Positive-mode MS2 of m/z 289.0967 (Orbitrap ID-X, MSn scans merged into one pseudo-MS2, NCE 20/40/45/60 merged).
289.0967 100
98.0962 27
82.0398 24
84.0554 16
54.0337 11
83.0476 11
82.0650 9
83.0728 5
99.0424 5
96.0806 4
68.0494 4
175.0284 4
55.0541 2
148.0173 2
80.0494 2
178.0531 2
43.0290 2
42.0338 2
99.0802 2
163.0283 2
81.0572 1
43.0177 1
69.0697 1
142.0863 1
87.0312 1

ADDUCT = [M+H]+
CANDIDATE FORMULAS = C10H16N4O4S (+0.7 ppm), C10H14ClFN6O (-2.6 ppm), C11H17F4O2P (-2.8 ppm), C13H12F4N2O (+2.9 ppm), C13H15F3N2S (-4.8 ppm); 24 CHNOPSFCl formulas within 5 ppm
FORMULA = C10H16N4O4S
SMILES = Cn1nncc1S(=O)(=O)N1CCC(C)(C)C1C(=O)O
